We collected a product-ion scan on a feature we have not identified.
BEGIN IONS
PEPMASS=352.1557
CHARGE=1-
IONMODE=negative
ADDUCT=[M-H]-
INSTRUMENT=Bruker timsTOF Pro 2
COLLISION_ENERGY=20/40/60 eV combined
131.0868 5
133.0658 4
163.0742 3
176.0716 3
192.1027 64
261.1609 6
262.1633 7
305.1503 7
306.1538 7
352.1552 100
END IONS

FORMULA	C21H23NO4
SMILES	Cc1cccc(CC(CNC(=O)C2CCOc3ccccc32)C(=O)O)c1
